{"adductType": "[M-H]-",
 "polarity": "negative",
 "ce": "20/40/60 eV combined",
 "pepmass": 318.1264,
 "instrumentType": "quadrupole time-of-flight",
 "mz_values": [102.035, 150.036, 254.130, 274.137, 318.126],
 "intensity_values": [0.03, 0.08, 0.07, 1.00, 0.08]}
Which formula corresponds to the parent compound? C16H18FN3O3. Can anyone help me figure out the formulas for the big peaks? 274.137 C15H17FN3O-, 254.130 C15H16N3O-, 150.036 C8H5FNO-. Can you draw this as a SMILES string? CC(C)c1cc(C(=O)Nc2ccc(CC(=O)O)c(F)c2)n(C)n1.
